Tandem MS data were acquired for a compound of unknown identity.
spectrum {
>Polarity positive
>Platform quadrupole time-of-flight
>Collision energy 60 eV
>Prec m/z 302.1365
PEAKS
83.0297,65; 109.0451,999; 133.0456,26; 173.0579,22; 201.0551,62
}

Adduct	[M+H]+
Formula	C15H18F3NO2
Smiles	O=C(c1ccc(CCC(F)(F)F)cc1)N1CCC(CO)C1
